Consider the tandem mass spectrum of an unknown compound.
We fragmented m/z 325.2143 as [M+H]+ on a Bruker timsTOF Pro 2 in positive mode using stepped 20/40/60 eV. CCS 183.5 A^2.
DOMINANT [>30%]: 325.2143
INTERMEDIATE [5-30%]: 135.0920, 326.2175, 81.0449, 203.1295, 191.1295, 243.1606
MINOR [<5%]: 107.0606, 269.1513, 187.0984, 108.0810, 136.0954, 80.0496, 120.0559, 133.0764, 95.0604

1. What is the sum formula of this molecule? C18H24N6
2. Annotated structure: CC(C)(C)c1cc2c(N3CCCC(c4ccn[nH]4)C3)nccn2n1
3. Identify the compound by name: 1-{2-tert-butylpyrazolo[1,5-a]pyrazin-4-yl}-3-(1H-pyrazol-5-yl)piperidine
